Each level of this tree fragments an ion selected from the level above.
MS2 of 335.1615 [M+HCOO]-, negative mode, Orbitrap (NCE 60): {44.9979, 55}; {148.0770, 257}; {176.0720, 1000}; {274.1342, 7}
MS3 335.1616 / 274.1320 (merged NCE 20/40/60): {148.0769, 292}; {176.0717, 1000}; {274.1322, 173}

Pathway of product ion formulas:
C17H23N2O5-, minus C2H5O2 gives C15H18N2O3-
formula: C16H22N2O3
smiles: COc1cc(C)c(NC(=O)C2CCCC(=O)N2)c(C)c1C
